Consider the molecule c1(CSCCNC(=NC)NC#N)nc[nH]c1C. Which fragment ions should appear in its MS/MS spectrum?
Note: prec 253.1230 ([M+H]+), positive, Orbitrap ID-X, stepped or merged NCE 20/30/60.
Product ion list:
Peak m/z,Relative intensity,Ion
95.060,100,C5H7N2+
159.070,84,C5H11N4S+
117.048,56,C4H9N2S+
99.066,17,C3H7N4+
82.040,12,C3H4N3+
61.011,11,C2H5S+
57.045,11,C2H5N2+
253.123,10,C10H17N6S+
54.034,7,C3H4N+
44.049,5,C2H6N+
172.091,4,C7H14N3S+
211.102,3,C9H15N4S+
